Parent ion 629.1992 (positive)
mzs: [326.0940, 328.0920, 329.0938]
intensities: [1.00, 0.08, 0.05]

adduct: [2M+Na]+
formula: C15H17N3O2S
instrument: Bruker timsTOF Pro 2
collision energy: 20 eV
ccs: 250.9
